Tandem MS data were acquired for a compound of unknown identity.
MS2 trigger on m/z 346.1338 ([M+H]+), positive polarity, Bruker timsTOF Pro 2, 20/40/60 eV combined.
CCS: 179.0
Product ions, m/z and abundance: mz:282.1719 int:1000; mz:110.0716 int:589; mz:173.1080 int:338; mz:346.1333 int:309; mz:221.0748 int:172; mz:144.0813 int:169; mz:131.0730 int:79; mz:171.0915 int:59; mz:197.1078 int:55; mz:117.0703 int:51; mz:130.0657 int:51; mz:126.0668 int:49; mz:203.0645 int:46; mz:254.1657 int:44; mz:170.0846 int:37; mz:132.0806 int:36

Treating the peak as [M+H]+ leaves a neutral of 346.1338 - 1.0073 = 345.1265 Da.
Only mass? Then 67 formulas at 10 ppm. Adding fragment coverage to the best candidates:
C13H20FN5O3S -1.6 ppm, 98%
C16H19N5O2S +1.7 ppm, 100%
C11H14F3N9O -2.4 ppm, 61%
C14H24N3O3PS -3.1 ppm, 96%
C14H21FN3O4P +3.3 ppm, 62%
Candidate C16H19N5O2S preferred (+1.7 ppm, RDBE 10); candidates such as C13H20FN5O3S achieve the same coverage only with more heteroatom kinds.
Assigned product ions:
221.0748 C11H13N2OS+, loss of C5H7N3O
203.0645 C11H11N2S+, loss of C5H9N3O2
173.1080 C11H13N2+, loss of C5H7N3O2S
171.0915 C11H11N2+, loss of C5H9N3O2S
110.0716 C5H8N3+, loss of C11H12N2O2S
Spectrum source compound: c1(CS(=O)(=O)c2nccn2-c2cc(C)ccc2C)nnc(C)n1C, C16H19N5O2S.
